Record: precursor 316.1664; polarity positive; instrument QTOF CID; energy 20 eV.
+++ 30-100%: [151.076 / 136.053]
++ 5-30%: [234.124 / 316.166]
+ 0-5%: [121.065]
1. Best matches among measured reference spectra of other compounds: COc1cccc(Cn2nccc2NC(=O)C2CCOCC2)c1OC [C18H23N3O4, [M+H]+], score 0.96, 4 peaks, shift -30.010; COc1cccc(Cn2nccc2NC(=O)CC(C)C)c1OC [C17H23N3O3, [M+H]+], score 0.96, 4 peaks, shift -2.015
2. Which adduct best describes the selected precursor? [M+H]+
3. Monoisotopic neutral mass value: 315.1583
4. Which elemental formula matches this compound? C17H21N3O3
5. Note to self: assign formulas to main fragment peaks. 234.124 C12H16N3O2+; 151.076 C9H11O2+
6. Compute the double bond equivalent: 9
7. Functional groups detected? amide, methoxy, benzene ring, pyrazole
8. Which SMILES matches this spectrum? COc1cccc(Cn2nccc2NC(=O)C2CCC2)c1OC
